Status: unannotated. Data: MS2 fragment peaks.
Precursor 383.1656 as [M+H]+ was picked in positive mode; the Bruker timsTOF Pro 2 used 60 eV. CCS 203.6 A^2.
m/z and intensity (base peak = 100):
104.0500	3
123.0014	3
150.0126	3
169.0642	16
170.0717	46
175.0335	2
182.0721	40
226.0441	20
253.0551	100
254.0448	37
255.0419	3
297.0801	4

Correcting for [M+H]+, the parent compound comes out at 383.1656 - 1.0073 = 382.1583 Da.
How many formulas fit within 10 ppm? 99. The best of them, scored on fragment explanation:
C16H23FN6O2S -1.0 ppm, 84%
C19H22N6OS +1.9 ppm, 85%
C18H24ClFN4O2 +3.0 ppm, 85%
C15H30N2O5S2 -3.4 ppm, 80%
C17H24FN4O3P +3.4 ppm, 85%
Parsimony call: C19H22N6OS (+1.9 ppm, RDBE 12) beats C18H24ClFN4O2, which covers the fragments equally but needs more heteroatom kinds.
Assigned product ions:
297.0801 C15H13N4OS+, loss of C4H10N2
253.0551 C13H9N4S+, loss of C6H14N2O
226.0441 C12H8N3S+, loss of C7H15N3O
150.0126 C6H4N3S+, loss of C13H19N3O
123.0014 C5H3N2S+, loss of C14H20N4O
The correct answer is 2-(1-phenyl-1H-pyrazol-4-yl)-N-[2-(piperazin-1-yl)ethyl]-1,3-thiazole-4-carboxamide, C19H22N6OS, SMILES O=C(NCCN1CCNCC1)c1csc(-c2cnn(-c3ccccc3)c2)n1.
